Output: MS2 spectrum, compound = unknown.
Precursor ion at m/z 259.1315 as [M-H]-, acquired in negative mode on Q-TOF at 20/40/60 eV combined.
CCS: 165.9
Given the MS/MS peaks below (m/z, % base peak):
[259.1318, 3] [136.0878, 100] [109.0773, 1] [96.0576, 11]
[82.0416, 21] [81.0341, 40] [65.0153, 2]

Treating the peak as [M-H]- leaves a neutral of 259.1315 + 1.0073 = 260.1388 Da.
The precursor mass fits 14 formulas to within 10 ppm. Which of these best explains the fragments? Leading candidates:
C12H16N6O +0.8 ppm, 100%
C9H17FN6O2 -3.6 ppm, 100%
C11H20N2O5 +6.0 ppm, 100%
C12H16N6O or C11H20N2O5? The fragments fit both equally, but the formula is C12H16N6O (+0.8 ppm, RDBE 8).
Observed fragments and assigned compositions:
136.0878 C7H10N3-, loss of C5H5N3O
96.0576 C4H6N3-, loss of C8H9N3O
82.0416 C3H4N3-, loss of C9H11N3O
Fragment-to-structure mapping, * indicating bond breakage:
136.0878 *Nc1ccnn1CC1CC1
96.0576 *Nc1ccn(C)n1
Taken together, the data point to 1-[1-(cyclopropylmethyl)-1H-pyrazol-5-yl]-3-(1-methyl-1H-pyrazol-3-yl)urea (C12H16N6O; Cn1ccc(NC(=O)Nc2ccnn2CC2CC2)n1).
